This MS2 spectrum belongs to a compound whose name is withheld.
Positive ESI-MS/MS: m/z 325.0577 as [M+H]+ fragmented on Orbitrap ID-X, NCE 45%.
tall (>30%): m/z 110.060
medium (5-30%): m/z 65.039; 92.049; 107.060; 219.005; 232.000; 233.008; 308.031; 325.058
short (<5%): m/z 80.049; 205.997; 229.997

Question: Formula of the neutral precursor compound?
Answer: C16H12N4S2
Question: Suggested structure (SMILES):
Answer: c1ccc(CNc2ncnc3scc(-c4cccs4)c23)nc1
